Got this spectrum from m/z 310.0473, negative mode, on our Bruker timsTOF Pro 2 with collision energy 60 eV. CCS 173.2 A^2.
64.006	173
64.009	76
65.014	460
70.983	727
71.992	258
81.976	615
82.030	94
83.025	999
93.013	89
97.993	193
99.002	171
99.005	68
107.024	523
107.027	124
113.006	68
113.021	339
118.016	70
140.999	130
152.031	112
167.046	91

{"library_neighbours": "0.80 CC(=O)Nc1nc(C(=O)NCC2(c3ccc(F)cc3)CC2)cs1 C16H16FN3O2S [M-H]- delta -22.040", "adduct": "[M-H]-", "candidate_formulas": "C13H11F2N3O2S (+1.8 ppm), C8H12ClF2N7S (+4.6 ppm), C10H10ClF4N5 (-4.9 ppm); 64 CHNOPSFCl formulas within 10 ppm", "formula": "C13H11F2N3O2S", "precursor_ion": "C13H10F2N3O2S-", "fragments": "113.021 C6H3F2-; 99.002 C3H3N2S-; 81.976 C3NS-", "smiles": "CC(=O)Nc1nc(C(=O)NCc2cc(F)cc(F)c2)cs1", "name": "N-[(3,5-difluorophenyl)methyl]-2-acetamido-1,3-thiazole-4-carboxamide"}
